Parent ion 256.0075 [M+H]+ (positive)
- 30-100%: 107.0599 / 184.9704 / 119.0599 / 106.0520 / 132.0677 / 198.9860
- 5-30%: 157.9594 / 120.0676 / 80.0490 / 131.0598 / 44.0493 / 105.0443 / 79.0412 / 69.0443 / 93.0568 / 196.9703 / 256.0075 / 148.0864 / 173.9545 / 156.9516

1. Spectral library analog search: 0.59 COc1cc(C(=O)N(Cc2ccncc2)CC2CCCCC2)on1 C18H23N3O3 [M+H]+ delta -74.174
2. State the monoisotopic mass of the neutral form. 255.0007
3. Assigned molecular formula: C9H10BrN3O
4. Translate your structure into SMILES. O=C1CN(c2cncc(Br)c2)CCN1
5. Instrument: Orbitrap ID-X
6. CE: 60% (normalized)
